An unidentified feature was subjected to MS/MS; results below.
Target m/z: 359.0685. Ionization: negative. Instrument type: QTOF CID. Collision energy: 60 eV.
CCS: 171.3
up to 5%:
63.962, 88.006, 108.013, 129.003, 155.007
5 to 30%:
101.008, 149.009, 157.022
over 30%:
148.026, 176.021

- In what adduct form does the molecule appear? [M-H]-
- What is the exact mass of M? 360.0755
- Molecular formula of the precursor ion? C15H14F3N2O3S-
- Fragment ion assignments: 157.022 C6H3F2N2O-; 88.006 C5N2-; 63.962 O2S-
- m/z 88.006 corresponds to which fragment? C5N2-
- Precursor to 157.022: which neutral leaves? C9H11FO2S
- Deduce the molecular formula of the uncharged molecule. C15H15F3N2O3S
- Rings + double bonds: 8
- Which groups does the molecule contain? aniline nitrogen, sulfonamide, benzene ring, pyridine, trifluoromethyl
- Molecular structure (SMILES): CCc1ccc(CS(=O)(=O)Nc2cc(C(F)(F)F)c[nH]c2=O)cc1
